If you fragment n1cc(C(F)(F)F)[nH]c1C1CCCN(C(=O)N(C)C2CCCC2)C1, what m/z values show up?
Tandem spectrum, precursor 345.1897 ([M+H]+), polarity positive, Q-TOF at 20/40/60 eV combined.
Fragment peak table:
strong (>30%): 126.092 246.086 345.190
medium (5-30%): 100.113 149.034 183.074 203.080 277.128
weak (<5%): 168.051 191.080 220.106 229.060
Collision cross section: 177.6
